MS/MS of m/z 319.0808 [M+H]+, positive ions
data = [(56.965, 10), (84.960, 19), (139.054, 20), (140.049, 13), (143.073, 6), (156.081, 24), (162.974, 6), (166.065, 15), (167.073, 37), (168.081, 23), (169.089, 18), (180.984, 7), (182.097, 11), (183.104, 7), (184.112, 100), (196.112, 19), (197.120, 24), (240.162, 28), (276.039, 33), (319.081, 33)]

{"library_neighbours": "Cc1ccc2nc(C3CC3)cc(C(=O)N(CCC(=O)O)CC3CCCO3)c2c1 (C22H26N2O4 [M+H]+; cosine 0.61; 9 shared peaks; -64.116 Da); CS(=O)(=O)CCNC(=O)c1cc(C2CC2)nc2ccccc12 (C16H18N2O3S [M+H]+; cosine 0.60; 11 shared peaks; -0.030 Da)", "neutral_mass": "318.0732", "formula": "C16H19BrN2", "fragments": "276.039 C14H15BrN+; 240.162 C16H20N2+; 197.120 C14H15N+; 196.112 C14H14N+; 184.112 C13H14N+; 169.089 C12H11N+; 168.081 C12H10N+; 167.073 C12H9N+", "neutral_losses": "Br (a bromine radical) to 240.162", "smiles": "CCN1CCn2c3c(c4cc(Br)ccc42)CCCC31", "name": "Antidepressant agent 1", "instrument": "Orbitrap ID-X, MSn scans merged into one pseudo-MS2", "collision_energy": "stepped or merged NCE 20/30/40/60"}
